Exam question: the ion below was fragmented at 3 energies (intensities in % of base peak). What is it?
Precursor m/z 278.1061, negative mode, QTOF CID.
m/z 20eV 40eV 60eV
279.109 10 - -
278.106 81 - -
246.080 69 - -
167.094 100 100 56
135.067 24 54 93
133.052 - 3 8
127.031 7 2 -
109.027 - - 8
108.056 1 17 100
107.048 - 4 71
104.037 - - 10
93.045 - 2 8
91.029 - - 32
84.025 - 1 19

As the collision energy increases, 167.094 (C7H11N4O-) gives way to 108.056 (C5H6N3-) as the dominant ion.
What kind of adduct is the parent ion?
[M-H]-
Interpreted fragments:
246.080 C11H9FN5O-; 167.094 C7H11N4O-; 135.067 C6H7N4-; 108.056 C5H6N3-; 91.029 C5H3N2-; 84.025 C4H3FN-
Best-fit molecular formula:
C12H14FN5O2
Proposed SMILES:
C1C(OC)C(c2c[nH]nn2)CN1C(=O)c1cc(F)c[nH]1
